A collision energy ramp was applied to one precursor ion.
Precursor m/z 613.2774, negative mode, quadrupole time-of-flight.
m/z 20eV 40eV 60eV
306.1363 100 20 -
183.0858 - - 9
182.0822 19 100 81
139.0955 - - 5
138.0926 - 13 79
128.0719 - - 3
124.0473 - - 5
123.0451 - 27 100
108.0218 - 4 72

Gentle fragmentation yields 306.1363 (C16H20NO5-) as the main ion, while stronger fragmentation makes 123.0451 (C7H7O2-) the main ion.
{"adduct": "[2M-H]-", "formula": "C16H21NO5", "smiles": "COc1ccccc1OCCC(=O)N1CCCC(C(=O)O)C1", "name": "1-[3-(2-methoxyphenoxy)propanoyl]piperidine-3-carboxylic acid"}
